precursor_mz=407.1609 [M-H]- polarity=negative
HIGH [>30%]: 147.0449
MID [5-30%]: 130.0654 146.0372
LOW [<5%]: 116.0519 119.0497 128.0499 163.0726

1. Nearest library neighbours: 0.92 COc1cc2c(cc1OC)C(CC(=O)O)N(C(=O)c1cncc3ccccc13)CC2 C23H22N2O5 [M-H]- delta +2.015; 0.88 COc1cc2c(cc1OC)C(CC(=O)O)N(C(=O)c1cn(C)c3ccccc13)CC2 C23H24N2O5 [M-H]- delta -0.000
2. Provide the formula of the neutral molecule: C23H24N2O5
3. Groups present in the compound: carboxylic acid, amide, methoxy, benzene ring, indole
4. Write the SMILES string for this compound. COc1cc2c(cc1OC)C(CC(=O)O)N(C(=O)c1cc3ccccc3n1C)CC2
5. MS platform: Bruker timsTOF Pro 2
6. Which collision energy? 60 eV
7. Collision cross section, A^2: 206.5
